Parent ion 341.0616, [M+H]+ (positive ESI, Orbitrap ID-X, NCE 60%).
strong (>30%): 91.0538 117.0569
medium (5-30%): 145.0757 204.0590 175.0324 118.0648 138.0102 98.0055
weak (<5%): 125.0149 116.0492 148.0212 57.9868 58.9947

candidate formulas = C17H13ClN4S (-1.8 ppm), C22H9FO3 (+2.2 ppm), C8H15F3N2O7S (-2.6 ppm); 58 CHNOPSFCl formulas within 5 ppm
formula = C17H13ClN4S
smiles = Clc1ccc(C2=CSc3nnc(Cc4ccccc4)n3N2)cc1
name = 3-benzyl-6-(4-chlorophenyl)-5H-[1,2,4]triazolo[3,4-b][1,3,4]thiadiazine
